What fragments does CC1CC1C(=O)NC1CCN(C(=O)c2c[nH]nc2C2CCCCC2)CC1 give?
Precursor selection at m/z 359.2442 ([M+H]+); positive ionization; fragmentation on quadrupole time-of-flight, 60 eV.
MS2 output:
strong (>30%): 109.040 131.061 132.082 159.092 177.103
medium (5-30%): 81.045 84.081 119.062
Collision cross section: 192.7
